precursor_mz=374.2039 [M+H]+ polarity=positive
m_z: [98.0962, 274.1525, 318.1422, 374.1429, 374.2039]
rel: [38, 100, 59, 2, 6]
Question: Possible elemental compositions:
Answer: C13H27ClF3N7 (-0.6 ppm), C16H31N5OS2 (-1.0 ppm), C18H26F3N3O2 (-2.9 ppm), C18H32ClN3OS (+3.1 ppm), C13H32FN5O2S2 (-4.1 ppm); 28 CHNOPSFCl formulas within 5 ppm
Question: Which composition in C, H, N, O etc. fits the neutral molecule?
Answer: C18H26F3N3O2
Question: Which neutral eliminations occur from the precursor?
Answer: C4H8 (butene) to 318.1422, C5H8O2 (a Boc group, as isobutene + CO2) to 274.1525
Question: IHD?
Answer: 6
Question: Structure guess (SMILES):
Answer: c1(N(C)CC2CCN(C(=O)OC(C)(C)C)CC2)cc(C(F)(F)F)ccn1
Question: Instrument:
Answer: Orbitrap ID-X
Question: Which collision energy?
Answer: NCE 15%
